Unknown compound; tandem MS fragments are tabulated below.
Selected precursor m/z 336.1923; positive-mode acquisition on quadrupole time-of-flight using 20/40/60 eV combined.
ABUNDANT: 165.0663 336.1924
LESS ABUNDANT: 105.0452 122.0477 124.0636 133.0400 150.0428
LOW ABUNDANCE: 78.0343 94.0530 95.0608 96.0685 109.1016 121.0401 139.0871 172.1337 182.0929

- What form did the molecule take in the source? [M+H]+
- Best-fit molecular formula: C17H25N3O4
- Which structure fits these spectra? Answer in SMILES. COc1ccc(NC(=O)NC(C)C2CC(C(=O)O)C2(C)C)c(C)n1
